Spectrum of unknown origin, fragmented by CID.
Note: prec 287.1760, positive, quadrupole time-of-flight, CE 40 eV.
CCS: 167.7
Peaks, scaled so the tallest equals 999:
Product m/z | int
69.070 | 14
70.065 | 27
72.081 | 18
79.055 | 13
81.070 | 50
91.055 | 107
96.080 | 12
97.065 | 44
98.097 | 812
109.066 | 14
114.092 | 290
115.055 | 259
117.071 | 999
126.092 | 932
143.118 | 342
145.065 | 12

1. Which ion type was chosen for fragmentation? [M+H-NH3]+
2. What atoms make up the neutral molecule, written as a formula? C17H25N3O2
3. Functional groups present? amide; primary amine; benzene ring; piperidine
4. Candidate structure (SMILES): CC1CCC(C(N)=O)CN1C(=O)CCC(N)c1ccccc1
